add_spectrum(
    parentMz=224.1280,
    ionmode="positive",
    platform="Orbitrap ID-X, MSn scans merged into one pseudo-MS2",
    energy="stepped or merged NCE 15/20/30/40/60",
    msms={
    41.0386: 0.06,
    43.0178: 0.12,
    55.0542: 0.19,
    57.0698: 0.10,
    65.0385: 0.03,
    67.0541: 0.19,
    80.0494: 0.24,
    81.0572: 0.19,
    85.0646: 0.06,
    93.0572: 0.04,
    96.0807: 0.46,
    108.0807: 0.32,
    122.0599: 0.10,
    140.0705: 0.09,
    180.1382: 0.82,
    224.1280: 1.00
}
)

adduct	[M+H]+
neutral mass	223.1208
formula	C12H17NO3
precursor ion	C12H18NO3+
fragments	180.1382 C11H18NO+; 108.0807 C7H10N+; 96.0807 C6H10N+; 80.0494 C5H6N+; 55.0542 C4H7+
smiles	Cc1cc(C(=O)O)c(C)n1C1CCOCC1
